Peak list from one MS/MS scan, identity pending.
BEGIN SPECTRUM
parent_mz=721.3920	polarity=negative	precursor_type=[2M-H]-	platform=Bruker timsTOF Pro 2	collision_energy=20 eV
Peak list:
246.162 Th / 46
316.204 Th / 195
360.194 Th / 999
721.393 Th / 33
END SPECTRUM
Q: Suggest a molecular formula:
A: C19H27N3O4
Q: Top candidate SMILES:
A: CC(C)(C(=O)O)C(=O)Nc1cccc(NC(=O)CN2CCCCCC2)c1
